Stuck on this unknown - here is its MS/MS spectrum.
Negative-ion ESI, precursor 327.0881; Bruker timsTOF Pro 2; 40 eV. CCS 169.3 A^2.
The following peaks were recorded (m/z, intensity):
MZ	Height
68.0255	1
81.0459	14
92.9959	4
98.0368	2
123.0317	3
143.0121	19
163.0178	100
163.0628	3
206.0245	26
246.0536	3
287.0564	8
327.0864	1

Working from [M-H]-: M = 327.0881 + 1.0073 = 328.0954 Da.
Elemental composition C14H12F4N4O (+2.0 ppm, RDBE 9), picked from 73 formulas within 10 ppm.
Subformula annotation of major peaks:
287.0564 C11H7F4N4O-, loss of C3H4
206.0245 C8H4F4NO-, loss of C6H7N3
163.0178 C7H3F4-, loss of C7H8N4O
123.0317 C4H3N4O-, loss of C10H8F4
Parts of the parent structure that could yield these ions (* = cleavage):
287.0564 *n1cnnc1CNC(=O)c1ccc(F)c(C(F)(F)F)c1
206.0245 *NC(=O)c1ccc(F)c(C(F)(F)F)c1
163.0178 *c1ccc(F)c(C(F)(F)F)c1
123.0317 *C(=O)NCc1nncn1*
Record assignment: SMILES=O=C(NCc1nncn1C1CC1)c1ccc(F)c(C(F)(F)F)c1; formula=C14H12F4N4O
